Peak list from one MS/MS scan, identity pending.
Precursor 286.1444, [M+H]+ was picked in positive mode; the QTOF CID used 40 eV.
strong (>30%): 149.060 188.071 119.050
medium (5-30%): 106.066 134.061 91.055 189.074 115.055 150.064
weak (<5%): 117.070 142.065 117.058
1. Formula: C17H19NO3
2. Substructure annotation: ester, amide, methoxy, benzene ring
3. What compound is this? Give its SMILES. COC(=O)c1cccc(CNC(=O)C2CC3C=CC2C3)c1
4. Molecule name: methyl 3-[({bicyclo[2.2.1]hept-5-en-2-yl}formamido)methyl]benzoate
